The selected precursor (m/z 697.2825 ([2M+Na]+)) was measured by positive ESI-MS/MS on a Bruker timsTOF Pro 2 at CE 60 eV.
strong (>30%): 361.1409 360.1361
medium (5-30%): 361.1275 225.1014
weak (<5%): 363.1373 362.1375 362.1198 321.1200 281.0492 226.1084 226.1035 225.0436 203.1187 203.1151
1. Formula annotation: C16H23N3O3S
2. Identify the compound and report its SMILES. NC(=O)c1cccc(CN2CCC(S(=O)(=O)N3CCCC3)C2)c1
